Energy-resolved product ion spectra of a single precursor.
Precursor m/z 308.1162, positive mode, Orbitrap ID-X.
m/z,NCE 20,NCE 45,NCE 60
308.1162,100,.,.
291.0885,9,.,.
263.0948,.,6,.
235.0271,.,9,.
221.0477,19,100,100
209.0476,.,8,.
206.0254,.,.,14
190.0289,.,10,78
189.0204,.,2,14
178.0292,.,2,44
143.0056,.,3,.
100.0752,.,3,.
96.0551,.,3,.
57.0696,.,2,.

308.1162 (C15H19ClN3O2+) is most intense at low collision energy but is overtaken by 221.0477 (C11H10ClN2O+) at high collision energy.
Adduct	[M+H]+
Fragments	221.0477 C11H10ClN2O+
Formula	C15H18ClN3O2
Smiles	COc1ccc2ncc(Cl)c(NCC(C)(C)C(N)=O)c2c1
Name	3-[(3-chloro-6-methoxyquinolin-4-yl)amino]-2,2-dimethylpropanamide
